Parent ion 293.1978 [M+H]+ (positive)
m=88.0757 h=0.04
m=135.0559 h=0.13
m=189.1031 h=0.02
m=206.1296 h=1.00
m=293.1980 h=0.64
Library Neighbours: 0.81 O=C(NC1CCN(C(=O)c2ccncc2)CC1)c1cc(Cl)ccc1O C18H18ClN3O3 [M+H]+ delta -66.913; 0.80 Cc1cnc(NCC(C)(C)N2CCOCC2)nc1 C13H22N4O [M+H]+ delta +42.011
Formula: C15H24N4O2
Smiles: C1CC1c1cc(C(=O)NCC(C)(C)N2CCOCC2)n[nH]1
Instrument: Bruker timsTOF Pro 2
Collision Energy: 20 eV
Ccs: 172.5
